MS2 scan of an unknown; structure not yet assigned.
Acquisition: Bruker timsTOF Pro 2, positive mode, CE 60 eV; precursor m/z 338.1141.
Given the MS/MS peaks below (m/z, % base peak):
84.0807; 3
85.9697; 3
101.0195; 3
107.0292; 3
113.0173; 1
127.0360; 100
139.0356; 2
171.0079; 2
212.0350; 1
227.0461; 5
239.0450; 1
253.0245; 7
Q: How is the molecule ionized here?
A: [M+H]+
Q: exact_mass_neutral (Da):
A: 337.1060
Q: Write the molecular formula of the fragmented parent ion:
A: C16H18F2N3OS+
Q: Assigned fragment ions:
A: 253.0245 C11H7F2N2OS+, 227.0461 C10H9F2N2S+, 127.0360 C7H5F2+
Q: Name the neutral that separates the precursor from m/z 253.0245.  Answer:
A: C5H11N
Q: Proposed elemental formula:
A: C16H17F2N3OS
Q: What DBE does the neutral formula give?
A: 9
Q: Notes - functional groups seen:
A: urea; benzene ring; thiazole; aryl fluoride
Q: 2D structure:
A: CN(CC1CC1)C(=O)Nc1ncc(Cc2c(F)cccc2F)s1
